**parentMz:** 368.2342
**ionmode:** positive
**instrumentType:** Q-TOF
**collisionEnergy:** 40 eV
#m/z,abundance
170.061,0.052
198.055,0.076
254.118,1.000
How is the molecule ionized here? [M+H]+
What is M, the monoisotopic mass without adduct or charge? 367.2260
Provide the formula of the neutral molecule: C22H29N3O2
Determine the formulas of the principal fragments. 254.118 C16H16NO2+; 198.055 C12H8NO2+; 170.061 C11H8NO+
Which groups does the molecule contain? amide; secondary amine; benzene ring; pyridine; pyrrolidine
What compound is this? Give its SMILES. CNCC1CCN(C(=O)c2ccc(Oc3ccc(C(C)(C)C)cc3)nc2)C1
